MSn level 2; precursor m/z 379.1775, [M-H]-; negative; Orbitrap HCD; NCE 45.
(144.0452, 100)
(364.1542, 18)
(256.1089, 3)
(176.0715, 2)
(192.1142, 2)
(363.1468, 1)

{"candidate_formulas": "C21H24N4O3 (-0.2 ppm), C14H29F4N2O3P (-1.1 ppm), C10H27ClF2N8O3 (-3.9 ppm), C20H29ClN2O3 (-5.0 ppm); 35 CHNOPSFCl formulas within 5 ppm", "formula": "C21H24N4O3", "smiles": "COc1ccc2[nH]cc(CC(=O)N3CCN(C(=O)c4cccn4C)CC3)c2c1"}
